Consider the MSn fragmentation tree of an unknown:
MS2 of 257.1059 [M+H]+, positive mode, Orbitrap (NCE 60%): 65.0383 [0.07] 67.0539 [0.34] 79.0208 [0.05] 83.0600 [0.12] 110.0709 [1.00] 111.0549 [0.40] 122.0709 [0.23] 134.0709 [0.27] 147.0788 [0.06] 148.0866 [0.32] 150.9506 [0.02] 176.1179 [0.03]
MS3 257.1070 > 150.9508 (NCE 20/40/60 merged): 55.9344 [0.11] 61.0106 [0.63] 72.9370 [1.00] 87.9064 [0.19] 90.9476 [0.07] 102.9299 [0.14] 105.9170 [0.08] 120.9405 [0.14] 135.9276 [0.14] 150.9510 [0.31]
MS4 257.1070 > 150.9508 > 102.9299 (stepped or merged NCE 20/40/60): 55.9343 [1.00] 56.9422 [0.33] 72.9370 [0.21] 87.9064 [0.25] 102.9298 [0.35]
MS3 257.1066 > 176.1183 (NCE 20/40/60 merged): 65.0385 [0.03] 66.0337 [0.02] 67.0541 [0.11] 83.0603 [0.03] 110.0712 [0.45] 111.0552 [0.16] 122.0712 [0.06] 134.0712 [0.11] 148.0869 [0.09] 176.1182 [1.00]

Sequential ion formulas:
C10H17N4O2S+ -(H3NO2S)-> C10H14N3+
Proposed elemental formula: C10H16N4O2S. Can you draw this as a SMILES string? Cc1cnc(NCC2(S(N)(=O)=O)CCC2)nc1.
